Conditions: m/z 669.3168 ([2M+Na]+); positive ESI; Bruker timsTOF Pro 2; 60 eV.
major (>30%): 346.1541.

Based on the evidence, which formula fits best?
C19H21N3O2
